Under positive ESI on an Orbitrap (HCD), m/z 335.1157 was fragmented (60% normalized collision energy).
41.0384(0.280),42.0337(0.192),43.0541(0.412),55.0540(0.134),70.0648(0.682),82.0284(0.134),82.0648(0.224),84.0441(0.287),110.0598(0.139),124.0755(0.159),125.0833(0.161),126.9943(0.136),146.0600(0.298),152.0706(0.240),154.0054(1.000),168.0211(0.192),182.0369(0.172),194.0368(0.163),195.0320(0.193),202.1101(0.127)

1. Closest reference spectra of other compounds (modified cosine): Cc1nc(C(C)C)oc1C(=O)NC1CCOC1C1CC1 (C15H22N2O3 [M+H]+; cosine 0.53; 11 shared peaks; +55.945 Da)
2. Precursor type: [M+H]+
3. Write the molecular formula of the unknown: C17H19ClN2O3
4. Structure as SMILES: Cc1nc(C(C)C)oc1C(=O)N1CC(C)Oc2c(Cl)cccc21
